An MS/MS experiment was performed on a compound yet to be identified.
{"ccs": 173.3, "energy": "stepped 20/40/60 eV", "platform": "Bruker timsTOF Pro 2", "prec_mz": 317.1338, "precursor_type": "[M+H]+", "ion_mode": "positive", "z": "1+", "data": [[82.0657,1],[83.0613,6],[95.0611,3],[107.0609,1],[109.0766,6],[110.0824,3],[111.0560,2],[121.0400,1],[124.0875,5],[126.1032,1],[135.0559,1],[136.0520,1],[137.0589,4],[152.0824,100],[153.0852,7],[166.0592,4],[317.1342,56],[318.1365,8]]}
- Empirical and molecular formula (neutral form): C12H15F3N6O
- Translate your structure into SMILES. Cc1nn(C)c(C)c1NC(=O)Nc1cnn(CC(F)(F)F)c1
- Identify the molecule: 1-[1-(2,2,2-trifluoroethyl)-1H-pyrazol-4-yl]-3-(1,3,5-trimethyl-1H-pyrazol-4-yl)urea
